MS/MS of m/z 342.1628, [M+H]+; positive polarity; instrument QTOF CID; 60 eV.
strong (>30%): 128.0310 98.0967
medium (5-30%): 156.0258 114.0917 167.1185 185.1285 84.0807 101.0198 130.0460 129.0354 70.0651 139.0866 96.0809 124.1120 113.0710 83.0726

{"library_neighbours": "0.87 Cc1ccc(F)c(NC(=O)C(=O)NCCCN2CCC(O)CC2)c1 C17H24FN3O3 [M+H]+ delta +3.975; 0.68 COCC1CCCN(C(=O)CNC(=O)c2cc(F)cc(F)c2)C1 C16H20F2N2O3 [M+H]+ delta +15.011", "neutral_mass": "341.1551", "formula": "C16H21F2N3O3", "fragments": "167.1185 C9H15N2O+, 156.0258 C7H4F2NO+, 128.0310 C6H4F2N+, 114.0917 C6H12NO+, 98.0967 C6H12N+", "smiles": "O=C(NCCCN1CCC(O)CC1)C(=O)Nc1ccc(F)c(F)c1", "name": "N'-(3,4-difluorophenyl)-N-[3-(4-hydroxypiperidin-1-yl)propyl]ethanediamide"}
